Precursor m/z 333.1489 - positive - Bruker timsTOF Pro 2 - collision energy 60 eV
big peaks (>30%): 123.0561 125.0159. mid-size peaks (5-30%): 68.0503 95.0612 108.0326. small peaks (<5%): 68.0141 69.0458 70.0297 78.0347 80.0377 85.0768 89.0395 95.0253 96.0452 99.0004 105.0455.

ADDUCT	[M+H]+
FORMULA	C17H21ClN4O
SMILES	CCc1[nH]ncc1C(=O)N1CCN(Cc2cccc(Cl)c2)CC1
NAME	1-[(3-chlorophenyl)methyl]-4-(5-ethyl-1H-pyrazole-4-carbonyl)piperazine
